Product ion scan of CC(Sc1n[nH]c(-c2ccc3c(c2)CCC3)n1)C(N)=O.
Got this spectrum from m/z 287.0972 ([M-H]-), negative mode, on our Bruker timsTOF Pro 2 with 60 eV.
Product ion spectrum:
> 30 %:
184.0881 [C11H10N3-]
5–30 %:
140.0507	142.0671	154.0658	182.0721 [C11H8N3-]	199.0989	216.0595 [C11H10N3S-]
≤ 5 %:
153.0567	180.0807	186.0371
Collision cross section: 173.5
